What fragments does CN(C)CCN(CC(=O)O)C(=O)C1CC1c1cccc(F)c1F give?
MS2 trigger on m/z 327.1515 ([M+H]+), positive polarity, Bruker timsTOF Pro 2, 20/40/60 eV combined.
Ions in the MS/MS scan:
127.036 8
133.046 19
151.036 5
153.052 18
163.036 17
181.047 12
282.095 100
327.152 16
Collision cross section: 172.0
